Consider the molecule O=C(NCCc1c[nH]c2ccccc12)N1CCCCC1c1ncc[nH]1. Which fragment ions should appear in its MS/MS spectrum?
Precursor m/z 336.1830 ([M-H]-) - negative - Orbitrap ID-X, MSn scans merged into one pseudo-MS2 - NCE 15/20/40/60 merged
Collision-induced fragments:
(40.019,5);(41.998,59);(67.030,21);(92.025,4);(93.046,7);(106.054,6);(148.088,6);(150.103,100);(185.072,36);(336.183,10)
